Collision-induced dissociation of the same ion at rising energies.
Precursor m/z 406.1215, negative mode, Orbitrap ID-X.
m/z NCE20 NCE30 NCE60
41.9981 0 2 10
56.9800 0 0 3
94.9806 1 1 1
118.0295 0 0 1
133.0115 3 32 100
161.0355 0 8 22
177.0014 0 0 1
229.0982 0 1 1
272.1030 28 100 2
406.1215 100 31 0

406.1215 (C22H20N3O3S-) rules the low-energy spectrum, and 133.0115 (C8H5S-) rules the high-energy one.
1. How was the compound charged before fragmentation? [M-H]-
2. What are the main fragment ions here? 272.1030 C14H14N3O3-, 161.0355 C8H5N2O2-, 133.0115 C8H5S-, 41.9981 CNO-
3. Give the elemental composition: C22H21N3O3S
4. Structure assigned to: ANA-12
5. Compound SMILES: O=C(Nc1ccccc1C(=O)NC1CCCCNC1=O)c1cc2ccccc2s1
